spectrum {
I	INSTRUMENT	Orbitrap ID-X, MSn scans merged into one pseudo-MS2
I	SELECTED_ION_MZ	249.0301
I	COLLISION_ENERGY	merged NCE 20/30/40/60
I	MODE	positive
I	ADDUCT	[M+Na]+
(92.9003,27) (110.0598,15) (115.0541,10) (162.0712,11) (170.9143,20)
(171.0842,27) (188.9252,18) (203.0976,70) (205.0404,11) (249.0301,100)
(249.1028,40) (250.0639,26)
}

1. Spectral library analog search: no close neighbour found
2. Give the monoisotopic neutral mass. 226.0412
3. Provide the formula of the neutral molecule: C9H10N2O3S
4. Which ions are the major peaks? 205.0404 C8H10N2NaOS+
5. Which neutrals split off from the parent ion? CO2 (carbon dioxide) to 205.0404
6. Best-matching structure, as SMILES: O=C(O)Cc1csc(N2CCCC2=O)n1
